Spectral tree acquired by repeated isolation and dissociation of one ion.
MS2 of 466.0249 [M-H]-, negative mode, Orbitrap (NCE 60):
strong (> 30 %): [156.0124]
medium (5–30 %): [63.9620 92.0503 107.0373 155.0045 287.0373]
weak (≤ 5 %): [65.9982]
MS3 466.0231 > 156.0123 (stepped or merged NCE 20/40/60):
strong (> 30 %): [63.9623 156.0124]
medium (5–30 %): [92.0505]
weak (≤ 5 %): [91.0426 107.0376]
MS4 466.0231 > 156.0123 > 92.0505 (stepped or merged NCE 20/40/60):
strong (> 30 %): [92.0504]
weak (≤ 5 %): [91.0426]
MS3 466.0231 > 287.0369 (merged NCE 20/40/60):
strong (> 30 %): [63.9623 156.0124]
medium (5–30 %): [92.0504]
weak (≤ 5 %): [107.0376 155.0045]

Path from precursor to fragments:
C20H12ClF3N3O3S- -(C14H6ClF3N2O)-> C6H6NO2S- -(O2S)-> C6H6N-
Based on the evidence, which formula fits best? C20H13ClF3N3O3S
Which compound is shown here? Lp-PLA2-IN-3
Structure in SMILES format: N#Cc1cc(NS(=O)(=O)c2ccc(N)cc2)ccc1Oc1ccc(Cl)c(C(F)(F)F)c1
